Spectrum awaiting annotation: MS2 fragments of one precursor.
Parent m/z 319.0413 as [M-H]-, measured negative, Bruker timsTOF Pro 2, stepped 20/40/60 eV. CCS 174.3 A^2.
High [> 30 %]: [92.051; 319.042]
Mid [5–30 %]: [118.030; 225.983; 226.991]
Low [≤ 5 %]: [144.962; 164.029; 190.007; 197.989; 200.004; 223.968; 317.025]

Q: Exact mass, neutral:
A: 320.0483
Q: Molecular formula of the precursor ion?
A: C16H13Cl2N2O-
Q: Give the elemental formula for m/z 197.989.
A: C9H6Cl2N-
Q: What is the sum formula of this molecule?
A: C16H14Cl2N2O
Q: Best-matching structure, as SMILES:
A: O=C(Cc1cccnc1)NC1(c2ccc(Cl)c(Cl)c2)CC1
